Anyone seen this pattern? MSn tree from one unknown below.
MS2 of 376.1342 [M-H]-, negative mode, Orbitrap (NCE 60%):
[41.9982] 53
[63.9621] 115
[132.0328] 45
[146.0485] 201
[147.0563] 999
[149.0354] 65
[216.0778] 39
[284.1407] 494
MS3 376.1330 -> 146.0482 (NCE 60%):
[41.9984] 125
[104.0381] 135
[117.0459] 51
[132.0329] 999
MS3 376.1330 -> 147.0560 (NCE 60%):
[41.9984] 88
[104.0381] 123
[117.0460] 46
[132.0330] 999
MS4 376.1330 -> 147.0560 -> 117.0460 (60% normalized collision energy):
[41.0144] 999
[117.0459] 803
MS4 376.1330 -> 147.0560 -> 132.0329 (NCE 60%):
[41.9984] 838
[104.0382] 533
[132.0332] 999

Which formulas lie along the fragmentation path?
C18H22N3O4S- -(C10H16NO3S)-> C8H6N2O-
C18H22N3O4S- -(C10H15NO3S)-> C8H7N2O- -(CH2O)-> C7H5N2-
C18H22N3O4S- -(C10H15NO3S)-> C8H7N2O- -(CH3)-> C7H4N2O-
1. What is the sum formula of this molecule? C18H23N3O4S
2. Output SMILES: Cn1c(=O)[nH]c2ccc(C(=O)N3CCS(=O)(=O)C4(CCCCC4)C3)cc21
3. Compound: 4-(3-methyl-2-oxo-2,3-dihydro-1H-1,3-benzodiazole-5-carbonyl)-1lambda6-thia-4-azaspiro[5.5]undecane-1,1-dione
